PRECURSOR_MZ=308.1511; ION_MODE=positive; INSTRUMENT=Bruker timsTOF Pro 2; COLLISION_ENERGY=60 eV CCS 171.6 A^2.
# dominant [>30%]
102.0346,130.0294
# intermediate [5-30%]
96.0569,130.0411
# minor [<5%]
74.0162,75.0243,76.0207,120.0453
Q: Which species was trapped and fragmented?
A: [M+H]+
Q: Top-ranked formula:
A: C17H17N5O
Q: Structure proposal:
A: C1CC(Nc2cccnn2)CCN1C(=O)c1cccc(C#N)c1
